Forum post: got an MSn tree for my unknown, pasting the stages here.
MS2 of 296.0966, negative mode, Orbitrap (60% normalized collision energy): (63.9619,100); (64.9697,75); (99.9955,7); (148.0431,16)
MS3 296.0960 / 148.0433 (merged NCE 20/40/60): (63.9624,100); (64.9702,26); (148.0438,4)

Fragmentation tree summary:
C14H18NO4S-, minus C9H8O2 gives C5H10NO2S-
adduct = [M-H]-
formula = C14H19NO4S
smiles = C=CCC(C)NS(=O)(=O)c1cc(C(=O)O)cc(C)c1C
